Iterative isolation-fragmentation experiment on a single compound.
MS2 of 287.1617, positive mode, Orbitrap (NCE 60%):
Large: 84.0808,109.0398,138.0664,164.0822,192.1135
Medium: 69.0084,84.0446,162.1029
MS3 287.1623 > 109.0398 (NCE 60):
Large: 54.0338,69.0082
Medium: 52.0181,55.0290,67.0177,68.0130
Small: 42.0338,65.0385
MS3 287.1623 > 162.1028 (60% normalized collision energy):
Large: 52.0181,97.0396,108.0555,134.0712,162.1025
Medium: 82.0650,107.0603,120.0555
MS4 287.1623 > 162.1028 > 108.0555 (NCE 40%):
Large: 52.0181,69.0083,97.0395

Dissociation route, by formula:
C14H19N6O+ -(C9H14N4)-> C5H5N2O+
C14H19N6O+ -(C5H7N3O)-> C9H12N3+ -(C4H6)-> C5H6N3+
State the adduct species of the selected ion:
[M+H]+
What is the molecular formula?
C14H18N6O
SMILES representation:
c1nccnc1NC1CCCN(c2nc(C)cc(=O)[nH]2)C1
